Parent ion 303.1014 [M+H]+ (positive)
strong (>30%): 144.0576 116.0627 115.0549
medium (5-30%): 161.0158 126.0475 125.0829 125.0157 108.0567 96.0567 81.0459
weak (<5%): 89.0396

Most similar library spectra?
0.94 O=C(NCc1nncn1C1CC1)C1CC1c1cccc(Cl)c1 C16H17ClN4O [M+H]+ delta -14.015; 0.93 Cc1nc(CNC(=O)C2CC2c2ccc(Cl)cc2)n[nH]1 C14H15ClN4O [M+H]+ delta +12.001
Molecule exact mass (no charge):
302.0934
What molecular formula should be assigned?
C15H15ClN4O
Annotate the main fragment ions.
116.0627 C9H8+, 115.0549 C9H7+, 96.0567 C4H6N3+
Which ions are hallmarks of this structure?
125.0157 = chlorobenzyl
functional_groups:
amide, benzene ring, pyrimidine, aryl chloride
Output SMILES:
c1(CNC(=O)C2CC2c2cccc(Cl)c2)nccc(N)n1
Which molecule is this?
N-[(4-aminopyrimidin-2-yl)methyl]-2-(3-chlorophenyl)cyclopropane-1-carboxamide
Which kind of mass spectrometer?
Bruker timsTOF Pro 2
Collision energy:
60 eV
CCS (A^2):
180.1
